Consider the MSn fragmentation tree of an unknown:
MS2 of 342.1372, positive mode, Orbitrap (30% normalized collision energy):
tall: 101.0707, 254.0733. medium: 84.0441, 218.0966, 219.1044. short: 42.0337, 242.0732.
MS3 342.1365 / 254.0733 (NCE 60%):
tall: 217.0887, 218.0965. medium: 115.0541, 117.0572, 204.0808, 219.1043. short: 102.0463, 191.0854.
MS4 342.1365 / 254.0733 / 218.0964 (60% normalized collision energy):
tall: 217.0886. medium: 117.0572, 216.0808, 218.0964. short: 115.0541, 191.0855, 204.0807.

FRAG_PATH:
C19H21ClN3O+, minus C3H8N2O gives C16H13ClN+, minus ClH gives C16H12N+
Ionization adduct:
[M+H]+
Chemical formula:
C19H20ClN3O
Assigned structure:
Clc1ccccc1C(CNCCC(N)=O)c1c[nH]c2ccccc12
